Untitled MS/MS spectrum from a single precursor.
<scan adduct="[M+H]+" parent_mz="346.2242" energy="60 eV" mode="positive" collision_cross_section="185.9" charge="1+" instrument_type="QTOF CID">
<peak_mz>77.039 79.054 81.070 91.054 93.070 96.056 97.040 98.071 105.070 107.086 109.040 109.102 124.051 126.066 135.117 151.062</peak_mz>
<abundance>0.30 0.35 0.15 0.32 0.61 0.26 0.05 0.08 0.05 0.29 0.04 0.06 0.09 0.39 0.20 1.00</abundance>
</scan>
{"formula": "C18H27N5O2", "groups": "amide", "name": "4-cyclohexyl-N-methyl-N-({7-methyl-8-oxo-7H,8H-[1,2,4]triazolo[4,3-a]pyrazin-3-yl}methyl)butanamide", "smiles": "CN(Cc1nnc2c(=O)n(C)ccn12)C(=O)CCCC1CCCCC1"}
